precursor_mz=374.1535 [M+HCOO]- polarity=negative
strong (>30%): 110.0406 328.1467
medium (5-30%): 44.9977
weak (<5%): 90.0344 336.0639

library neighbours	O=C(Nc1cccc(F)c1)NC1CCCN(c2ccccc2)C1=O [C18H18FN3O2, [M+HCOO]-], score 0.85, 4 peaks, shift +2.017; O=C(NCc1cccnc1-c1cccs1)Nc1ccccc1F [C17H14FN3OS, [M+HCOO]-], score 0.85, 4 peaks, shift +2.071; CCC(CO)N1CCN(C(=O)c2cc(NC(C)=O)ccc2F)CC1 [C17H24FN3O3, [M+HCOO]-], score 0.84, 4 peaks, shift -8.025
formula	C18H20FN3O2
precursor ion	C19H21FN3O4-
fragments	328.1467 C18H19FN3O2-, 110.0406 C6H5FN-, 90.0344 C6H4N-
smiles	COc1ccccc1N1CCC(NC(=O)Nc2cccc(F)c2)C1
instrument	Orbitrap ID-X
collision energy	NCE 15/20/60 merged
